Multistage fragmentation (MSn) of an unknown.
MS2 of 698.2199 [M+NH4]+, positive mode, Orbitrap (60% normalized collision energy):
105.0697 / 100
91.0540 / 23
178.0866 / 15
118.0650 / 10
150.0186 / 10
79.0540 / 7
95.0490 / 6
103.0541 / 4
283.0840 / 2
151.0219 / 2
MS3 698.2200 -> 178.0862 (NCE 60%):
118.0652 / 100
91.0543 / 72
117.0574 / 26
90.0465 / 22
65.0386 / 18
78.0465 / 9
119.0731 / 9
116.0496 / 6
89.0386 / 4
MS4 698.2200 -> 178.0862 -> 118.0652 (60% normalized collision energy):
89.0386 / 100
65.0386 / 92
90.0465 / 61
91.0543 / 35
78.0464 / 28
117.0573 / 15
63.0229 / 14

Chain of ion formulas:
C34H40N3O9S2+ -(C24H28N2O7S2)-> C10H12NO2+ -(C2H4O2)-> C8H8N+
From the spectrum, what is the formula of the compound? C34H36N2O9S2. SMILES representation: COC(=O)CN(c1ccc(CN(c2ccc(OCc3ccc(C)cc3)c(C(=O)OC)c2)S(=O)(=O)Cc2ccccc2)cc1)S(C)(=O)=O. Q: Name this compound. PTP1B-IN-2.
